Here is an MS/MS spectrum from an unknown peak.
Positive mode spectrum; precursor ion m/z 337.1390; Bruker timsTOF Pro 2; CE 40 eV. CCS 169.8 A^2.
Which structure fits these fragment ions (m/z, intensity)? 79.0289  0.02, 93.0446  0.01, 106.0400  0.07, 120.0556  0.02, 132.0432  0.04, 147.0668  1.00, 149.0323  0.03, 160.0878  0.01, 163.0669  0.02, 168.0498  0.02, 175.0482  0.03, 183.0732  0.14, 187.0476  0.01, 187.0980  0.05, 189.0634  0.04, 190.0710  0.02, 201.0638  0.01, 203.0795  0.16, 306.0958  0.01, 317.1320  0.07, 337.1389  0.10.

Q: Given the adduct [M+H]+, what is the neutral mass? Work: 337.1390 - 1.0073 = 336.1317 Da.
10 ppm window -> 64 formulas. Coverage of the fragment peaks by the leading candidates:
C12H16F4N6O -1.3 ppm, 93%
C15H15F3N6 +2.1 ppm, 99%
C12H17ClN10 -2.7 ppm, 85%
C17H16N6O2 -5.2 ppm, 68%
Consensus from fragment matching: C15H15F3N6 (+2.1 ppm error, RDBE 10).
Product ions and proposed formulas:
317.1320 C15H15F2N6+, loss of hydrogen fluoride (FH)
203.0795 C9H10F3N2+, loss of C6H6N4
189.0634 C8H8F3N2+, loss of C7H8N4
187.0980 C10H11N4+, loss of C5H5F3N2
183.0732 C9H9F2N2+, loss of C6H7FN4
147.0668 C7H7N4+, loss of C8H9F3N2
132.0432 C6H4N4+, loss of C9H12F3N2
106.0400 C5H4N3+, loss of C10H12F3N3
Fragment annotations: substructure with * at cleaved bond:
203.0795 *CC1CCc2nc(C(F)(F)F)cn2C1
189.0634 *C1CCc2nc(C(F)(F)F)cn2C1
147.0668 *CN(C)c1nccnc1C#N
132.0432 *N(C)c1nccnc1C#N
The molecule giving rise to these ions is CN(CC1CCc2nc(C(F)(F)F)cn2C1)c1nccnc1C#N (C15H15F3N6).
